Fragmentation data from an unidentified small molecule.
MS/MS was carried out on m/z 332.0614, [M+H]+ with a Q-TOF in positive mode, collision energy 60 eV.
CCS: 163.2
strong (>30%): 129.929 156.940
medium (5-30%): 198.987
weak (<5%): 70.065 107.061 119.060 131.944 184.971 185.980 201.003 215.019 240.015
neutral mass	331.0532
precursor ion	C12H19BrN3O3+
fragments	198.987 C7H8BrN2+, 185.980 C6H7BrN2+, 184.971 C6H6BrN2+, 156.940 C4H2BrN2+
formula	C12H18BrN3O3
rdbe	5
groups	amide, alcohol, pyrimidine, aryl bromide
smiles	CC(C)c1ncc(Br)c(C(=O)N(C)CC(O)CO)n1
name	5-bromo-N-[(2S)-2,3-dihydroxypropyl]-N-methyl-2-(propan-2-yl)pyrimidine-4-carboxamide
